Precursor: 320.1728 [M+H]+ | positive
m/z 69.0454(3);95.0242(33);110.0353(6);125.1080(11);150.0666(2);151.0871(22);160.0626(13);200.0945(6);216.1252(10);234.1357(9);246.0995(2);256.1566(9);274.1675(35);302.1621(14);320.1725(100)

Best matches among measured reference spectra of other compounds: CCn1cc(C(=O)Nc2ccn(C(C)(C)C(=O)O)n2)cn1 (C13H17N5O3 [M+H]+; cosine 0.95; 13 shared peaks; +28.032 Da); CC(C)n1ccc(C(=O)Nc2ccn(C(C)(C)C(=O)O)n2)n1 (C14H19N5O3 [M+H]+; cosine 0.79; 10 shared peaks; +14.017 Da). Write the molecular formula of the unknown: C15H21N5O3. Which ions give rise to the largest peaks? 274.1675 C14H20N5O+; 151.0871 C8H11N2O+; 95.0242 C4H3N2O+. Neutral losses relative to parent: CH2O2 (formic acid (or H2O + CO)) to 274.1675. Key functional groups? carboxylic acid, amide, pyrazole. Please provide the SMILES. OC(=O)C(C)(C)n1ccc(NC(=O)c2cnn(CC(C)C)c2)n1. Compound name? 2-methyl-2-{3-[1-(2-methylpropyl)-1H-pyrazole-4-amido]-1H-pyrazol-1-yl}propanoic acid. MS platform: Bruker timsTOF Pro 2. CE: 20/40/60 eV combined.
